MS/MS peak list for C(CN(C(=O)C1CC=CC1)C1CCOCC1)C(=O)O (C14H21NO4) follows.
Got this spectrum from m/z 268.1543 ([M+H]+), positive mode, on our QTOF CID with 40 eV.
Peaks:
65.039	21
67.055	100
70.066	44
83.051	4
84.045	47
84.081	4
85.065	20
90.055	14
95.050	13
102.055	57
114.092	68
126.091	3
166.085	4
174.113	37
CCS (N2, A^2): 161.0
